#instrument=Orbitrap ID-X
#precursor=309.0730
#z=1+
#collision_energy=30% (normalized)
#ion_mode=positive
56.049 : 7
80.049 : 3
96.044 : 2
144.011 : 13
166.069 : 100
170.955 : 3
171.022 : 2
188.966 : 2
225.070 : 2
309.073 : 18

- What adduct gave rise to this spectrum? [M+H]+
- If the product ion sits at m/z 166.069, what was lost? C5H5NO2S
- Anyone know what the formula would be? C14H16N2O2S2
- Can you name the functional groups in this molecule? sulfonamide; pyridine; piperidine; thiophene
- What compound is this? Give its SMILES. O=S(=O)(c1cccnc1)N1CCC(c2ccsc2)CC1
